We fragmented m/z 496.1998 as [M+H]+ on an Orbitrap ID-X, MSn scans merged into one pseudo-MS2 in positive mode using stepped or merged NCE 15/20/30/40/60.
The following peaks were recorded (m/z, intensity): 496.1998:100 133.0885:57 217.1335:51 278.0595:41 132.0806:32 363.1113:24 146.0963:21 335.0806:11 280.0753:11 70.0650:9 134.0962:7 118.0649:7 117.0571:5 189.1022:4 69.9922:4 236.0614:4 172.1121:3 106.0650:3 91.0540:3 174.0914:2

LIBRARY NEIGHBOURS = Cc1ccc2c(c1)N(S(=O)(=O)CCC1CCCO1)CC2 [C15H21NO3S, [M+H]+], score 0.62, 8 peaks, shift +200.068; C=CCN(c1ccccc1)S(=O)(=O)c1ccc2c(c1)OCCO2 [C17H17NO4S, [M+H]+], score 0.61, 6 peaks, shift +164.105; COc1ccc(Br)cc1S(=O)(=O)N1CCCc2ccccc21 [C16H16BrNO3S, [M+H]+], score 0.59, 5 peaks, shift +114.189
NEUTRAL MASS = 495.1940
FORMULA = C25H29N5O4S
GROUPS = amide, aniline nitrogen, sulfonamide, benzene ring, pyrrolidine
SMILES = N1(CCCNC(=O)c2nnc(-c3ccc(S(=O)(=O)N4CCCC4)cc3)o2)CCCc2ccccc21
